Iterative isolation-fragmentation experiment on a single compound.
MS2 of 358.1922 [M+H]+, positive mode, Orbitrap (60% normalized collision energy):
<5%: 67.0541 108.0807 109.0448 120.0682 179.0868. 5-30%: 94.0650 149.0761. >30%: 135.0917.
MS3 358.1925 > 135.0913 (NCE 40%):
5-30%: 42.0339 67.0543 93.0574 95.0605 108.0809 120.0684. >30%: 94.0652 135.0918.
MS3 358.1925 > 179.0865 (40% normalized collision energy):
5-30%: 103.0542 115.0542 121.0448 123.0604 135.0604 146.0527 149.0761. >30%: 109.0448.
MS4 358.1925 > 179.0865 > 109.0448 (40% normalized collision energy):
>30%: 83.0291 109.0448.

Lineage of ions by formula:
C20H25FN3O2+ -(C12H14FNO2)-> C8H11N2+
C20H25FN3O2+ -(C9H13N3O)-> C11H12FO+ -(C4H6O)-> C7H6F+
- Neutral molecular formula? C20H24FN3O2
- Structure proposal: Cn1cc2c(n1)CCCC2NC(=O)C1(c2cccc(F)c2)CCOCC1
